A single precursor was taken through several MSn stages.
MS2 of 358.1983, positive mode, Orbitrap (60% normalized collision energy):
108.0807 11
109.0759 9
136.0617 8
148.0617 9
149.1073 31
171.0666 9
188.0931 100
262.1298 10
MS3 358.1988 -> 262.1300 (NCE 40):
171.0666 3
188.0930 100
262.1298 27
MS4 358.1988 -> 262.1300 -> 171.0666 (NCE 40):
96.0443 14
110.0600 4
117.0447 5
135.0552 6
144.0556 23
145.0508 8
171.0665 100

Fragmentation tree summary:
C17H24N7O2+ -(C5H8N2)-> C12H16N5O2+ -(C3H9NO2)-> C9H7N4+
- How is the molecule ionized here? [M+H]+
- Suggest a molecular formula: C17H23N7O2
- Proposed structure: Cc1n[nH]c(C)c1C1CCCN1c1ncnc2c1ncn2C(CO)CO
